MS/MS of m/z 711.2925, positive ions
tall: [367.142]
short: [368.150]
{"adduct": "[2M+Na]+", "formula": "C14H24N4O4S", "instrument": "Bruker timsTOF Pro 2", "collision_energy": "20 eV", "ccs": "254.3"}
